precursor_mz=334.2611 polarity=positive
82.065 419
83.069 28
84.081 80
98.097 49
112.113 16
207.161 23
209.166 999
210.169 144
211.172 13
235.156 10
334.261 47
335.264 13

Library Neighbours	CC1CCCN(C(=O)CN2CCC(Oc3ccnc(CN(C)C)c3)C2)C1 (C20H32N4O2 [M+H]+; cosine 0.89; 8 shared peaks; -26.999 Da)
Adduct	[M+H]+
Formula	C18H31N5O
Diagnostic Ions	84.081 = tetrahydropyridinium (piperidine type)
Smiles	C1CCN(CC(=O)N2CCCCC2C)C1c1nncn1CC(C)C
Instrument	Bruker timsTOF Pro 2
Collision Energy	20/40/60 eV combined
Ccs	185.1
